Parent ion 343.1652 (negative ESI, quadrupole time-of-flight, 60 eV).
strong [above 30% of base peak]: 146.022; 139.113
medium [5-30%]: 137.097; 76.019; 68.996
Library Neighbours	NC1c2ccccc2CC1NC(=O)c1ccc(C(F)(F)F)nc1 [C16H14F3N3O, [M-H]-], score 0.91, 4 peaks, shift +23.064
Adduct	[M-H]-
Formula	C17H23F3N2O2
Fragments	146.022 C6H3F3N-; 139.113 C9H15O-; 137.097 C9H13O-; 76.019 C5H2N-; 68.996 CF3-
Smiles	O=C(NCC(CO)CC1CCCCC1)c1ccc(C(F)(F)F)nc1
